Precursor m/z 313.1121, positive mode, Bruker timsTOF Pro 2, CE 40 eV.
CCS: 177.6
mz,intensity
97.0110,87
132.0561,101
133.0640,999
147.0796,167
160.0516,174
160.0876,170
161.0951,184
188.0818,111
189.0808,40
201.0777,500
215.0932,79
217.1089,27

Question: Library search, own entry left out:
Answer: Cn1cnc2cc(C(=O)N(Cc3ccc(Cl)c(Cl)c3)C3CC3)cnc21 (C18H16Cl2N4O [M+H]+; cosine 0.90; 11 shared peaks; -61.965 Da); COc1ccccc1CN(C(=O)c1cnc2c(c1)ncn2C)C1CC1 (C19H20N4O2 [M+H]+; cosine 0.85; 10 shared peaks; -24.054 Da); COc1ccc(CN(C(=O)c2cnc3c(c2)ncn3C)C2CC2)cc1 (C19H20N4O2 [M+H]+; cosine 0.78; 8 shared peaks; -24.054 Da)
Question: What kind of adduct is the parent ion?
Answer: [M+H]+
Question: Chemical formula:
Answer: C16H16N4OS
Question: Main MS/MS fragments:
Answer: 215.0932 C11H11N4O+; 201.0777 C10H9N4O+; 160.0516 C8H6N3O+; 132.0561 C7H6N3+; 97.0110 C5H5S+
Question: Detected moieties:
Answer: amide, pyridine, thiophene, imidazole
Question: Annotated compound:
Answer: N-cyclopropyl-3-methyl-N-[(thiophen-2-yl)methyl]-3H-imidazo[4,5-b]pyridine-6-carboxamide
Question: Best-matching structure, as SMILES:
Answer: Cn1cnc2cc(C(=O)N(Cc3cccs3)C3CC3)cnc21
